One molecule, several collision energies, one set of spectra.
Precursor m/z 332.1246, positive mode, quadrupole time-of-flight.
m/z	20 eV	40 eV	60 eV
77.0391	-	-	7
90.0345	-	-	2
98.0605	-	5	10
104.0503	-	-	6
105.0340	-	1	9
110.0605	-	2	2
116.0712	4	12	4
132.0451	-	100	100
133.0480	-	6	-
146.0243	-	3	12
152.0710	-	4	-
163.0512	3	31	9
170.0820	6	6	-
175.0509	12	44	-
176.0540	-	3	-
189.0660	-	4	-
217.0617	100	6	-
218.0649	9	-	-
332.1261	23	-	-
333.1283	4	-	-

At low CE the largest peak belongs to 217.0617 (C11H9N2O3+); by high CE, 132.0451 (C8H6NO+) is largest.
{"adduct": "[M+H]+", "formula": "C16H17N3O5", "smiles": "O=C(O)C1CCN(C(=O)CCn2c(=O)[nH]c(=O)c3ccccc32)C1"}
